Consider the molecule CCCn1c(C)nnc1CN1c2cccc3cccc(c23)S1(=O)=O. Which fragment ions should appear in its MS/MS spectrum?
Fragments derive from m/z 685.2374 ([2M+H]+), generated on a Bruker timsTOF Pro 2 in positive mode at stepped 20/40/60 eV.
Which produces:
strong (>30%): 343.1226
medium (5-30%): 301.0755 139.1093 138.1027 111.0797
weak (<5%): 124.0869
